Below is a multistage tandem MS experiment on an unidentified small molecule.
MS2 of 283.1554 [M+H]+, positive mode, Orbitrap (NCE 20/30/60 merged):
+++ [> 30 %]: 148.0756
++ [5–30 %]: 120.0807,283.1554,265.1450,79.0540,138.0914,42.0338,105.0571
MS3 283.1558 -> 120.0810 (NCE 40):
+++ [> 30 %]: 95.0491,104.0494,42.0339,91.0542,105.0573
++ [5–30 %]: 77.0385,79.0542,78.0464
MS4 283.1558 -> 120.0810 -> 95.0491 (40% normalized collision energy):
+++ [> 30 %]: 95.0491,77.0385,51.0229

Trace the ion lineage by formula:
C16H19N4O+ -(C8H9N3O)-> C8H10N+
Question: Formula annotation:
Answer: C16H18N4O
Question: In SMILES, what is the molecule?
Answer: CN(C)c1cccc(C(=O)Nc2nccnc2C2CC2)c1
